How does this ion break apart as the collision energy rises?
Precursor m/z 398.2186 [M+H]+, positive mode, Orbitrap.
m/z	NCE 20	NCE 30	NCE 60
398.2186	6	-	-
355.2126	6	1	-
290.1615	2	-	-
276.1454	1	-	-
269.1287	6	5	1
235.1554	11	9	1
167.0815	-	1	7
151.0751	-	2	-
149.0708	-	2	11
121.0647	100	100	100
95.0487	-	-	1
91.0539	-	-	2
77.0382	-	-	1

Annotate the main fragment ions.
235.1554 C12H19N4O+, 149.0708 C8H9N2O+, 121.0647 C8H9O+
Formula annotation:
C21H27N5O3
Canonical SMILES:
COc1ccc(CNC(=O)N2CCN(C(=O)c3cc4n(n3)CCCC4)CC2)cc1
